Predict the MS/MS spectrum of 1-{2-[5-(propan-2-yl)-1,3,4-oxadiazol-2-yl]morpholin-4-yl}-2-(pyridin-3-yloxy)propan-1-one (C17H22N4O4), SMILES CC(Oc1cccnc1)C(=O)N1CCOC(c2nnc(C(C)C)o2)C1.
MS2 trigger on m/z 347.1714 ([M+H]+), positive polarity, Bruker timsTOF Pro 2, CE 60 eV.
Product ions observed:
96.0450 (999), 86.0607 (251), 112.0763 (205), 78.0345 (94), 113.0728 (94), 139.0873 (64), 114.0554 (62), 98.0605 (54), 127.0872 (47), 198.1248 (44), 140.0709 (36), 169.0977 (34), 84.0451 (32), 122.0604 (31), 68.0503 (31), 72.0451 (28), 128.0831 (25), 70.0295 (23), 85.0767 (21)
CCS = 177.8
